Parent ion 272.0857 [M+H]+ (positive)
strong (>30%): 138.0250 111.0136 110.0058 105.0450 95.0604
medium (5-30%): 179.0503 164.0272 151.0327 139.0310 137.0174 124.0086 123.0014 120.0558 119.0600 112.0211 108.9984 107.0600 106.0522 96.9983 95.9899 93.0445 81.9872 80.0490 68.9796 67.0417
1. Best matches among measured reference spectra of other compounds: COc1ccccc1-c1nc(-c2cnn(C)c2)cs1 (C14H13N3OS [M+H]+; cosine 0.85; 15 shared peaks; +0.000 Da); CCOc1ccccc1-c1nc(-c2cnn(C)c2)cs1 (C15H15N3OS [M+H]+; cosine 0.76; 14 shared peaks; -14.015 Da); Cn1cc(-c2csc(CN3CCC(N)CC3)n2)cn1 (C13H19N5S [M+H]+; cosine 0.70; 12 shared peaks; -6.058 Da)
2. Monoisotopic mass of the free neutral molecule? 271.0779
3. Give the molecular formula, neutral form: C14H13N3OS
4. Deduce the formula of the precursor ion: C14H14N3OS+
5. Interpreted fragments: 96.9983 C4H3NS+, 95.9899 C4H2NS+, 81.9872 C4H2S+
6. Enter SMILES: Cn1cc(-c2csc(COc3ccccc3)n2)cn1
7. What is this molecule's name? 4-(1-methyl-1H-pyrazol-4-yl)-2-(phenoxymethyl)-1,3-thiazole
8. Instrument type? Bruker timsTOF Pro 2
9. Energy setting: 60 eV
10. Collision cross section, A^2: 163.0
